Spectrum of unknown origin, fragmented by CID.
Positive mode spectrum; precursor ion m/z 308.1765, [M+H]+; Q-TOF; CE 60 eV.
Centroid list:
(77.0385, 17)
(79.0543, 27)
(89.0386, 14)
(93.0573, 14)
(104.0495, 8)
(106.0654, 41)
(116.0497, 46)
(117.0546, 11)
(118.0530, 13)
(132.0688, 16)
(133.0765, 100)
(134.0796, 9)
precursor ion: C19H22N3O+
diagnostic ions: 77.0385 = phenyl
formula: C19H21N3O
smiles: O=C(c1ccc2c(n1)CNCC2)N1CCC(c2ccccc2)C1
